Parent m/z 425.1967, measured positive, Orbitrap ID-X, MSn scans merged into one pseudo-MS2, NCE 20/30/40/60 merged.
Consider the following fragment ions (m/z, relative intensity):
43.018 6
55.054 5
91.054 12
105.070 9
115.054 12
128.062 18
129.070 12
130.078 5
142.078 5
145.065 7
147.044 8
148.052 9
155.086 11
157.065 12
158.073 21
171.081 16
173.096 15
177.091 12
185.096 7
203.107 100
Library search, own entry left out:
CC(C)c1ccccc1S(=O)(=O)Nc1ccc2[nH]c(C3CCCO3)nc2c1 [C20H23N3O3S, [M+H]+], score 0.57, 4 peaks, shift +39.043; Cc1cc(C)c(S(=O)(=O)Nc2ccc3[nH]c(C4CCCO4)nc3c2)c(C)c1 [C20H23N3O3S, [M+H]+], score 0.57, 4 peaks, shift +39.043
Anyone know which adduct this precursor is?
[M+H]+
From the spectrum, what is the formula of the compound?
C25H28O6
What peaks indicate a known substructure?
91.054 = benzyl/tropylium
Structural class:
Stilbenes
Q: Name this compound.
Dihydromunduletone
Any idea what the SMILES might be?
COc1c(CC(=O)c2cc3c(cc2O)OC(C)(C)C(O)C3)ccc2c1C=CC(C)(C)O2
